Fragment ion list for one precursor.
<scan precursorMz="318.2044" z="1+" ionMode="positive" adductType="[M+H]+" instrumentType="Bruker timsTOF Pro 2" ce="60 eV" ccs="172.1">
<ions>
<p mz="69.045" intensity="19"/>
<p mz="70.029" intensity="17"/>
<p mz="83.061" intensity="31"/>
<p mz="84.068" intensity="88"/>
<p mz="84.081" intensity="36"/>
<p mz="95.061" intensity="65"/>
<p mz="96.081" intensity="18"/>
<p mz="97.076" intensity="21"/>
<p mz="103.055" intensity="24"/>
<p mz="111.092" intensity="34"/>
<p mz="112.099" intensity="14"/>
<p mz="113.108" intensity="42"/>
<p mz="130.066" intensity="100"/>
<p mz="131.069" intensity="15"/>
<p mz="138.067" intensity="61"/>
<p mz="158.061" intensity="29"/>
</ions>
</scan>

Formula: C15H23N7O
Smiles: CCN1CCN(C(=O)NCCn2cccn2)CC1c1ncc[nH]1
